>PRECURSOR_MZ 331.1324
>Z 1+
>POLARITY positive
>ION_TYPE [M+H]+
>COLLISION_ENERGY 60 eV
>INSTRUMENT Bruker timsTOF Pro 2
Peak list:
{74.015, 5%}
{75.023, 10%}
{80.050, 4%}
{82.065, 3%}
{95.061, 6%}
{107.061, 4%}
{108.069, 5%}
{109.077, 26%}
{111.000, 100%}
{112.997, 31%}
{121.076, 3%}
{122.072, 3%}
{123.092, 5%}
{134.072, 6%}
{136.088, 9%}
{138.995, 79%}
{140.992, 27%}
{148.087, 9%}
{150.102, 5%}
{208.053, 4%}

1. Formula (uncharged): C17H19ClN4O
2. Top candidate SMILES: Cc1cnc(C)c(N2CCN(C(=O)c3ccc(Cl)cc3)CC2)n1
